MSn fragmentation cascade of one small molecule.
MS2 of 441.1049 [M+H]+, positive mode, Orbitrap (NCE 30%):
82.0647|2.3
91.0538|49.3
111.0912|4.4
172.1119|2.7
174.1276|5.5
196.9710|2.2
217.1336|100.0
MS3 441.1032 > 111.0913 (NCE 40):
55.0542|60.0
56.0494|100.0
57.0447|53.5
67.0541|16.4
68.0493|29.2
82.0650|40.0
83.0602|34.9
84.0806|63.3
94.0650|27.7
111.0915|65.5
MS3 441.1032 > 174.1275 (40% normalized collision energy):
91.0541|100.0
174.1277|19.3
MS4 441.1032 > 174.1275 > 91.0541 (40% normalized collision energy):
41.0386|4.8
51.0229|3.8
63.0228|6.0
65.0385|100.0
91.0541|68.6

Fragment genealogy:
C20H22BrN6O+ -(C14H11BrN4O)-> C6H11N2+
C20H22BrN6O+ -(C8H6BrN5O)-> C12H16N+ -(C5H9N)-> C7H7+
Determine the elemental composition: C20H21BrN6O. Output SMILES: O=C(NC1CCN(Cc2ccccc2)CC1)c1nnn(-c2ccc(Br)cc2)n1.
